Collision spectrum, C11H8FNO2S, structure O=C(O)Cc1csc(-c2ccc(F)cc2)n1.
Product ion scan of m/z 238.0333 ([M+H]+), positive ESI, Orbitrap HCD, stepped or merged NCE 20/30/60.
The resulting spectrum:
44.979 16 | 70.995 53 | 122.040 7 | 192.028 100 | 238.033 16
